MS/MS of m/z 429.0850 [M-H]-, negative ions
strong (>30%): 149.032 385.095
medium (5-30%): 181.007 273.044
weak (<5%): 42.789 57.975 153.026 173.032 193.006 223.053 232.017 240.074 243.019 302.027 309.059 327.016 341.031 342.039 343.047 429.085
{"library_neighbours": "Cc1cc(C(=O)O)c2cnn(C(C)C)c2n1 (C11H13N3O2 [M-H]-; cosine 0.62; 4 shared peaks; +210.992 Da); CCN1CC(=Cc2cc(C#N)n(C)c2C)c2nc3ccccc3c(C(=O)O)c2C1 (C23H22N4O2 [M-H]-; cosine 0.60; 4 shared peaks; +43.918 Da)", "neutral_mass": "430.0923", "formula": "C17H17F3N4O4S", "fragments": "385.095 C16H16F3N4O2S-", "neutral_losses": "CO2 (carbon dioxide) to 385.095", "smiles": "Cc1[nH]nc(C(F)(F)F)c1Cc1sc2c(c1C(=O)O)c(=O)n(C)c(=O)n2C(C)C", "instrument": "Orbitrap ID-X", "collision_energy": "NCE 15/20/60 merged"}
